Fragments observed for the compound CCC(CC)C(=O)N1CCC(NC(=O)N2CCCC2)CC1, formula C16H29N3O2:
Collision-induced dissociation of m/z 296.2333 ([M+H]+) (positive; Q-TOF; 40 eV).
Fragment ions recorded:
Mass: 71.0871 72.0824 84.0820 98.0611 115.0879 127.0874 198.1615 225.1610
RA: 6 24 35 42 2 100 3 5
annotation: [C5H11+] [C4H10N+] [C5H10N+] [C5H8NO+] [C5H11N2O+] [C6H11N2O+] [C10H20N3O+] [C12H21N2O2+]
Ion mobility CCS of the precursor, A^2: 171.7
